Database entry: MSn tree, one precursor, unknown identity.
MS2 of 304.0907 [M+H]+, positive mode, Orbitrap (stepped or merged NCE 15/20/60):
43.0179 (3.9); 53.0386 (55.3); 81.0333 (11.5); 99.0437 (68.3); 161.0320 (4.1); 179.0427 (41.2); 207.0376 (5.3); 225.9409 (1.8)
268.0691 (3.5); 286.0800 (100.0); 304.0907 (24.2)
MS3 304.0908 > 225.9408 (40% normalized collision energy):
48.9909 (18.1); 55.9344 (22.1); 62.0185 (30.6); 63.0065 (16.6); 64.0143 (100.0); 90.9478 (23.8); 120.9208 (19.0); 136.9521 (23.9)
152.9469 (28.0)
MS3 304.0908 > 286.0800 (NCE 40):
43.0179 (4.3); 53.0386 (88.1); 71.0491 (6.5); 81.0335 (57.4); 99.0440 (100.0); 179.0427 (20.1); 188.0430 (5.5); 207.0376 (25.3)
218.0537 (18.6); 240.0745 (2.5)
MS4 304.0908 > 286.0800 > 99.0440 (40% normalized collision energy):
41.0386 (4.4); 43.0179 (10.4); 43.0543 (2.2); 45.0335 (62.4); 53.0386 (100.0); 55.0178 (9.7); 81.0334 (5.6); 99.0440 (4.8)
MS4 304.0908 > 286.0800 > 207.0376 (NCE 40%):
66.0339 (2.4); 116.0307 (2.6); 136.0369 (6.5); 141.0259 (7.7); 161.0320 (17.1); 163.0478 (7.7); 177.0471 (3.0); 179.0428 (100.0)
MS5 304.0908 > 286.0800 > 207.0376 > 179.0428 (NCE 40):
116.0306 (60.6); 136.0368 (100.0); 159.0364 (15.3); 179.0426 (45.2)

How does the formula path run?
C12H13F3N3O3+ -(H2O)-> C12H11F3N3O2+ -(C7H4F3N3)-> C5H7O2+
Formula	C12H12F3N3O3
Smiles	Cc1cc(C(F)(F)F)nc(C(=O)NCC2(C(=O)O)CC2)n1
